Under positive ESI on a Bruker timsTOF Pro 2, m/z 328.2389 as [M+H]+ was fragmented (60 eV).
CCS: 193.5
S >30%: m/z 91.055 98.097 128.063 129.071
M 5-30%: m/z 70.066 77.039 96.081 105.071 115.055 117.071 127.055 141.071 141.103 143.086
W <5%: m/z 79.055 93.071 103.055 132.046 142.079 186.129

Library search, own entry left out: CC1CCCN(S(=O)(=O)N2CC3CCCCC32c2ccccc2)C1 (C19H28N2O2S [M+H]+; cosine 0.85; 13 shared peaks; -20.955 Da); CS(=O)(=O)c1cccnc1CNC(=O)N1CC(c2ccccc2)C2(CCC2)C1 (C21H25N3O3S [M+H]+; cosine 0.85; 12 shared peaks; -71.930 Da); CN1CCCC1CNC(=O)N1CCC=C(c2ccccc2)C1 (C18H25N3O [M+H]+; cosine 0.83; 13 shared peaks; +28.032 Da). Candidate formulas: C20H29N3O (+1.7 ppm), C17H30FN3O2 (-1.8 ppm), C10H27F2N9O (+2.9 ppm), C18H34NO2P (-3.3 ppm), C14H31F2N3O3 (-5.3 ppm); 11 CHNOPSFCl formulas within 10 ppm. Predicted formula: C20H29N3O. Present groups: tertiary amine, urea, benzene ring, piperidine, pyrrolidine. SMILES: CN1CCCC(NC(=O)N2C3CCC2CC(c2ccccc2)C3)C1.
